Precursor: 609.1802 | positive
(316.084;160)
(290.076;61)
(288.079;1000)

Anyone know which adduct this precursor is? [2M+Na]+
Anyone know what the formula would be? C12H15N5O2S
Which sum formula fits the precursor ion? C24H30N10NaO4S2+
Which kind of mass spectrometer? Bruker timsTOF Pro 2
Energy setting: 40 eV
CCS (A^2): 236.9
